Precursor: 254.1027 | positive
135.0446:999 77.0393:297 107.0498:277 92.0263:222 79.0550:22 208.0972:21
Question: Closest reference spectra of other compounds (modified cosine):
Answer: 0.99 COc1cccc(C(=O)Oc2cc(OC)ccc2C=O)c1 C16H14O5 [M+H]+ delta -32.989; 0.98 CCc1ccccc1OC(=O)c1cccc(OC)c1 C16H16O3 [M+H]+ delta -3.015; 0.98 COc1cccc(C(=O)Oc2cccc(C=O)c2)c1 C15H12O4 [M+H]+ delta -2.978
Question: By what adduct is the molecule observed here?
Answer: [M+H]+
Question: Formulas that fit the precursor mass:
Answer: C8H11F4N5 (+1.4 ppm), C12H15NO5 (+1.6 ppm), C13H19NS2 (-1.8 ppm), C10H17F2NO2S (+2.4 ppm), C7H16ClN5O3 (+5.0 ppm); 10 CHNOPSFCl formulas within 10 ppm
Question: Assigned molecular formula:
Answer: C12H15NO5
Question: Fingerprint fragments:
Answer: 135.0446 = methylenedioxybenzyl or methoxybenzoyl; 77.0393 = phenyl
Question: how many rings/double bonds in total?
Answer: 6
Question: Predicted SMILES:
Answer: COc1cccc(C(=O)NCC(C)(O)C(=O)O)c1
Question: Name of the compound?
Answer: 2-hydroxy-3-[(3-methoxyphenyl)formamido]-2-methylpropanoic acid
Question: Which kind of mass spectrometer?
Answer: Bruker timsTOF Pro 2
Question: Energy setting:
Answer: stepped 20/40/60 eV
Question: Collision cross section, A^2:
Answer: 157.0
